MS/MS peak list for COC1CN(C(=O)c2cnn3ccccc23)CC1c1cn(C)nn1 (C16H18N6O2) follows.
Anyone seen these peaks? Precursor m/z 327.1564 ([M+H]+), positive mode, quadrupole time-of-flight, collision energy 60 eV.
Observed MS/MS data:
78.034:0.02 [C5H4N+] 90.034:0.27 117.045:0.35 [C7H5N2+] 145.040:1.00 [C8H5N2O+]
